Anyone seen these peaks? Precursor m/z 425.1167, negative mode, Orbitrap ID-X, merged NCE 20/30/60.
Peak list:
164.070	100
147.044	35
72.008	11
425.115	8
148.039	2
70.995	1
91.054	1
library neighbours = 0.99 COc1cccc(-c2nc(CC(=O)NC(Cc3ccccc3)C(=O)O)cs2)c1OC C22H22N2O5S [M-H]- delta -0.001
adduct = [M-H]-
candidate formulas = C21H24ClFO6 (-1.3 ppm), C22H22N2O5S (-2.3 ppm), C22H19FN2O6 (+3.0 ppm); 129 CHNOPSFCl formulas within 5 ppm
formula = C22H22N2O5S
smiles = c1(OC)cc(-c2nc(CC(=O)NC(Cc3ccccc3)C(=O)O)cs2)ccc1OC
